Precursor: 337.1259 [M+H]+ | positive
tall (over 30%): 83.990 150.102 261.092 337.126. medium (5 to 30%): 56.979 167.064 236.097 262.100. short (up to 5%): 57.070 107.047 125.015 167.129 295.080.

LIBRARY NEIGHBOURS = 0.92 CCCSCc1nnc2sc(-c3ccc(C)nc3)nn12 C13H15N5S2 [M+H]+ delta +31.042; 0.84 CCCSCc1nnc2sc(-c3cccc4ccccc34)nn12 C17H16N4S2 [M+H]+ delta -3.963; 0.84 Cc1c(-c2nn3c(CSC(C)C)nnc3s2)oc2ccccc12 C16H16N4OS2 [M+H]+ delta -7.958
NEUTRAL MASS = 336.1191
FORMULA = C14H20N6S2
FRAGMENTS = 295.080 C11H15N6S2+; 262.100 C11H14N6S+; 261.092 C11H13N6S+; 56.979 C2HS+
GROUPS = thioether; pyrazole
SMILES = CC(C)Cc1cc(-c2nn3c(CSC(C)C)nnc3s2)n[nH]1
INSTRUMENT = Orbitrap ID-X
COLLISION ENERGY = stepped or merged NCE 20/30/45/60
